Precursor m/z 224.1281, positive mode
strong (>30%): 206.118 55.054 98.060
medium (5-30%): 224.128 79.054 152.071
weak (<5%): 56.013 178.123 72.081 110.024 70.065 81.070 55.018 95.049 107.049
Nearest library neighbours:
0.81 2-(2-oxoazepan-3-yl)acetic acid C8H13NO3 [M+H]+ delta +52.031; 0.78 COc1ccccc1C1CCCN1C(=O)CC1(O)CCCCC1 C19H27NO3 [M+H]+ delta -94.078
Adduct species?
[M+H]+
Determine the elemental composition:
C12H17NO3
Formula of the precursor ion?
C12H18NO3+
Hallmark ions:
70.065 = pyrrolinium (proline/pyrrolidine immonium)
Functional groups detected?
carboxylic acid; amide; pyrrolidine
Identify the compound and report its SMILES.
O=C(O)C1CC=CCC1C(=O)N1CCCC1
Which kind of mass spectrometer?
Orbitrap ID-X
Collision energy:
merged NCE 20/30/60
